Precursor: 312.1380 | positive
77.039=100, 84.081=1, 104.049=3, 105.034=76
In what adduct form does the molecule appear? [M+H]+. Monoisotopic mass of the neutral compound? 311.1304. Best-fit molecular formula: C14H21N3O3S. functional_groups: amide; sulfonamide; benzene ring; piperidine. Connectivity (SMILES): CN(C)S(=O)(=O)NC1CCCN(C(=O)c2ccccc2)C1. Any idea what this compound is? [(1-benzoylpiperidin-3-yl)sulfamoyl]dimethylamine. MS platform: Bruker timsTOF Pro 2. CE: 60 eV. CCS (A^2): 166.3.
